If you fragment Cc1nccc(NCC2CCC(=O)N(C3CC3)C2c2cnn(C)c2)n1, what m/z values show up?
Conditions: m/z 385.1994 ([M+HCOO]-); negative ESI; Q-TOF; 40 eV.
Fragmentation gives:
strong (>30%): 339.192 [C18H23N6O-] 108.056 [C5H6N3-] 218.130 [C12H16N3O-]
medium (5-30%): 340.200 [C18H24N6O-] 230.132 [C13H16N3O-] 93.045 [C5H5N2-]
weak (<5%): 283.164 134.074 [C7H8N3-] 110.063 [C6H8NO-] 188.080
CCS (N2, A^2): 193.1
